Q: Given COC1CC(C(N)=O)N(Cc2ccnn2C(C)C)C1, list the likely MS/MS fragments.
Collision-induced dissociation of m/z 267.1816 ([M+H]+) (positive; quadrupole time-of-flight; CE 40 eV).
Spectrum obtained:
strong (>30%): 81.0460
medium (5-30%): 123.0926
weak (<5%): 100.0769
CCS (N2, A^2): 161.4
